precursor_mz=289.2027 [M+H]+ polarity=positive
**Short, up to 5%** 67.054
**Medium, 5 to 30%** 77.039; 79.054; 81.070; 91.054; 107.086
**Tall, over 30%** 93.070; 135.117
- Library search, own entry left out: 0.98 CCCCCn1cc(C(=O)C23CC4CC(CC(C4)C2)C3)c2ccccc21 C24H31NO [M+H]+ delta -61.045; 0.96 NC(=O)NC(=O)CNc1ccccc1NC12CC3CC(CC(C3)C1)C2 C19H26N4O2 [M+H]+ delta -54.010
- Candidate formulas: C16H24N4O (+1.4 ppm), C16H32S2 (+3.1 ppm), C15H29ClN2O (-4.9 ppm), C15H28O5 (+6.1 ppm); 8 CHNOPSFCl formulas within 10 ppm
- What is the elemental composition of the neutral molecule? C16H24N4O
- Which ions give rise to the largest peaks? 135.117 C10H15+; 93.070 C7H9+; 79.054 C6H7+
- SMILES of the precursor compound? CN(Cc1ncnn1C)C(=O)C12CC3CC(CC(C3)C1)C2
- Compound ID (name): N-methyl-N-[(1-methyl-1H-1,2,4-triazol-5-yl)methyl]adamantane-1-carboxamide
- Which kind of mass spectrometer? Bruker timsTOF Pro 2
- Which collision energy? 60 eV
- CCS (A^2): 171.6
